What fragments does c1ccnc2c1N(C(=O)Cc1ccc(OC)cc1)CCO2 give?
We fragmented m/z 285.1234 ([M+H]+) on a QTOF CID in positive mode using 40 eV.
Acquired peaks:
121.065:100 137.071:80 109.076:15 82.065:8 119.061:8 92.050:7 78.034:6 91.054:5
